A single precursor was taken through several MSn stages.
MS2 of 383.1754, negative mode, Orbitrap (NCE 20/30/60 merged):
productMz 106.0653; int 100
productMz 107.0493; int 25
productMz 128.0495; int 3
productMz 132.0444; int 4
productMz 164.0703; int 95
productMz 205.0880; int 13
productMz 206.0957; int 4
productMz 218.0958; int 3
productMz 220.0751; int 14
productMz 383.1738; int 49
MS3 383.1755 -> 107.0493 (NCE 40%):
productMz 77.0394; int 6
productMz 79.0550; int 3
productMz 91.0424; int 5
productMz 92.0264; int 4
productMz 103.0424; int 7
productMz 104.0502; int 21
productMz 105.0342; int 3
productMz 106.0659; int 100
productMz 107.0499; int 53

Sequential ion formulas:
C25H23N2O2- -(C18H16N2O)-> C7H7O-
ADDUCT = [M-H]-
FORMULA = C25H24N2O2
SMILES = Cc1ccc(OCC(=O)NCC(c2ccccc2)c2c[nH]c3ccccc23)cc1
